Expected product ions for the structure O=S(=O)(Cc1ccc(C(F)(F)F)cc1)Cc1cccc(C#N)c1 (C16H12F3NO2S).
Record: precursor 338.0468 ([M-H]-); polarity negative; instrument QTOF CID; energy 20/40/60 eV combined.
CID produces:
**Abundant (> 30 %)** 274.086, 338.048 [C16H11F3NO2S-], 254.079
**Less abundant (5–30 %)** 179.005 [C8H5NO2S-], 221.997 [C8H5F3O2S-], 102.035 [C7H4N-], 272.070, 158.035 [C8H5F3-], 214.066, 145.027 [C7H4F3-], 234.073
**Low abundance (≤ 5 %)** 253.071, 252.063, 115.043 [C8H5N-], 138.030, 131.038
CCS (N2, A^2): 169.8
